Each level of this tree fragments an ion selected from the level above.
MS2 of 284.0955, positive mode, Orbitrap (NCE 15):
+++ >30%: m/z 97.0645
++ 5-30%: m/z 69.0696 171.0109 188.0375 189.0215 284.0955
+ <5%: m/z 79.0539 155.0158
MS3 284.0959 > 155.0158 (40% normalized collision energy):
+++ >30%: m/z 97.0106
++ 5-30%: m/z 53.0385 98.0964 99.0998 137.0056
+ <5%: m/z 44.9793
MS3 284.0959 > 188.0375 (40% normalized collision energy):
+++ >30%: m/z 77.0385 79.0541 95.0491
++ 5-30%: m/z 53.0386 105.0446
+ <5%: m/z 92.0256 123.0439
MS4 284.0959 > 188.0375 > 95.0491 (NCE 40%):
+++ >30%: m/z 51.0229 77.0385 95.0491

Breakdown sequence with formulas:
C13H18NO4S+ -(C6H11NO2)-> C7H7O2S+
C13H18NO4S+ -(C6H8O)-> C7H10NO3S+ -(CH3NO2S)-> C6H7O+
adduct: [M+H]+
formula: C13H17NO4S
smiles: COc1ccccc1S(=O)(=O)NC(=O)C1CC1(C)C
